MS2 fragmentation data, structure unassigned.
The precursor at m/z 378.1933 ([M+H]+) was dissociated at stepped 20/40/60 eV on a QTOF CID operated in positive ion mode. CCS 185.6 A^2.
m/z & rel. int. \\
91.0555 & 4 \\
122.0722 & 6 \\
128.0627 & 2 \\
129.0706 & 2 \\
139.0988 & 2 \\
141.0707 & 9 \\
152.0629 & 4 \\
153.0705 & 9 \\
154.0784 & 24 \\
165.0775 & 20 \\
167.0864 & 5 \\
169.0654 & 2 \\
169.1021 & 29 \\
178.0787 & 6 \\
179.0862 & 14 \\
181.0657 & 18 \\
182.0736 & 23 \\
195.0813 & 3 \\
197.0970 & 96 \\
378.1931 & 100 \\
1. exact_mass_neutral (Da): 377.1852
2. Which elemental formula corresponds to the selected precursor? C21H24N5O2+
3. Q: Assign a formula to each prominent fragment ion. 197.0970 C14H13O+; 169.1021 C13H13+; 154.0784 C12H10+
4. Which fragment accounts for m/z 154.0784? C12H10+
5. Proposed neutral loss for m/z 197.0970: C7H11N5O
6. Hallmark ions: 91.0555 = benzyl/tropylium
7. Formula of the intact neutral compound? C21H23N5O2
8. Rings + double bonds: 13
9. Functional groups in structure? urea, benzene ring
10. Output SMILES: Cc1cccc(Oc2ccccc2CNC(=O)NC2CCc3ncnn3C2)c1
